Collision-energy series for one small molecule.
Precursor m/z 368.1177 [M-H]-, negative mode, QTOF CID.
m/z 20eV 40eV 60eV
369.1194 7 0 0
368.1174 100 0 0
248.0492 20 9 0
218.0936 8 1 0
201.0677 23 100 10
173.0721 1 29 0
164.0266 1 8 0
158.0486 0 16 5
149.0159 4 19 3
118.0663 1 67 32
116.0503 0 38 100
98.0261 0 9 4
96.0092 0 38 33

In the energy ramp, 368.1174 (C20H19ClN3O2-) starts as the base peak and 116.0503 (C8H6N-) ends as it.
Annotate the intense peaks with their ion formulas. 248.0492 C13H11ClNO2-; 201.0677 C11H9N2O2-; 173.0721 C10H9N2O-; 149.0159 C9H6Cl-; 118.0663 C8H8N-; 116.0503 C8H6N-; 96.0092 C4H2NO2-
What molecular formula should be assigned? C20H20ClN3O2
Structure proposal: CN1C(=O)CC(C(=O)NC2CC2c2ccccc2Cl)C1c1cccnc1
